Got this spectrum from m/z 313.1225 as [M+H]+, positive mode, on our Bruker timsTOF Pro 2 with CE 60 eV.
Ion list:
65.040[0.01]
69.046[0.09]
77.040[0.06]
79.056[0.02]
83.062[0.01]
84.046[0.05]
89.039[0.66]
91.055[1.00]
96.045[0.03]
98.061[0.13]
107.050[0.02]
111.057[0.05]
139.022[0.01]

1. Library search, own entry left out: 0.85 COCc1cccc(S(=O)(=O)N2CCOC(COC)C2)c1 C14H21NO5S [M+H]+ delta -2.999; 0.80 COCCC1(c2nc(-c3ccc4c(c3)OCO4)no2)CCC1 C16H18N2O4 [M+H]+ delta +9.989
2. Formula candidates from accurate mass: C12H14F2N6O2 (+1.9 ppm), C14H20N2O4S (+2.7 ppm), C17H17ClN4 (+3.4 ppm), C20H15F3 (+8.5 ppm); 50 CHNOPSFCl formulas within 10 ppm
3. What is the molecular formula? C14H20N2O4S
4. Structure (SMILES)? CCOCc1cccc(S(=O)(=O)NC2CC(=O)N(C)C2)c1
5. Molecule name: 3-(ethoxymethyl)-N-(1-methyl-5-oxopyrrolidin-3-yl)benzene-1-sulfonamide
